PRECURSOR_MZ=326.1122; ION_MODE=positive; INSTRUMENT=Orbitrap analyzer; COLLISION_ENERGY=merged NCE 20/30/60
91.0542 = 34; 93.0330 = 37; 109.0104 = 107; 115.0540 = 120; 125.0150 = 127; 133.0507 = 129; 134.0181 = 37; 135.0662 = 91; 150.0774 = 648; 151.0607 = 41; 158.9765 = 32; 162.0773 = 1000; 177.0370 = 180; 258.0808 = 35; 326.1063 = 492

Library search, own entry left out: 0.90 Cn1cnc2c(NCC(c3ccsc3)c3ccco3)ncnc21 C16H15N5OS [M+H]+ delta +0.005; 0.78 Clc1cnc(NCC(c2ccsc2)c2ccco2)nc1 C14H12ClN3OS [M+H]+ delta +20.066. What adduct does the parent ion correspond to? [M+H]+. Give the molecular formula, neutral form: C15H14F3N3O2. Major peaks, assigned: 91.0542 C7H7+. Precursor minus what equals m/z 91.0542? C8H8F3N3O2. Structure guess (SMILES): COc1ccc(C(F)(F)F)cc1NC(=O)c1nc(C)cc(C)n1.
